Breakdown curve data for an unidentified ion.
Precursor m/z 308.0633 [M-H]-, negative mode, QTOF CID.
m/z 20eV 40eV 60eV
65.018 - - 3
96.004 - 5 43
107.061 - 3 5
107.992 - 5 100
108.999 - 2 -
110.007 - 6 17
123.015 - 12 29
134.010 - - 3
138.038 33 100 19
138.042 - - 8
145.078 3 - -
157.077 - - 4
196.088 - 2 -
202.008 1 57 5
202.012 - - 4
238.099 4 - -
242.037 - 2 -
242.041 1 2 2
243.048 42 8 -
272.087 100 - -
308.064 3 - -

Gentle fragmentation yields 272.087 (C14H14N3OS-) as the main ion, while stronger fragmentation makes 107.992 (C5H2NS-) the main ion.
FRAGMENTS	272.087 C14H14N3OS-; 243.048 C12H9N3OS-; 202.008 C9H4N3OS-; 138.038 C7H8NS-; 123.015 C6H5NS-; 110.007 C5H4NS-; 107.992 C5H2NS-; 96.004 C5H4S-
FORMULA	C14H16ClN3OS
NAME	N-[(5-chlorothiophen-2-yl)methyl]-5-cyclopropyl-N-ethyl-1H-pyrazole-3-carboxamide
SMILES	CCN(Cc1ccc(Cl)s1)C(=O)c1cc(C2CC2)[nH]n1
